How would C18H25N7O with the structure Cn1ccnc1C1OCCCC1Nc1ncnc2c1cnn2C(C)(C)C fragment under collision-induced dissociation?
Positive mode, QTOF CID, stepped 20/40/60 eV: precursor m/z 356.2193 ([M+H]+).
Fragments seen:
**short, 0-5%** 136.0621
**medium, 5-30%** 83.0603, 95.0607, 96.0683, 300.1573
**tall, 30-100%** 137.0714, 165.1028, 356.2198
